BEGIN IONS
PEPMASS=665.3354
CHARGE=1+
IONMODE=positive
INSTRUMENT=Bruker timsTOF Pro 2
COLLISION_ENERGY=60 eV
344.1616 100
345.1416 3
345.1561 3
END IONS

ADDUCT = [2M+Na]+
FORMULA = C21H23NO2
PRECURSOR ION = C42H46N2NaO4+
RDBE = 11
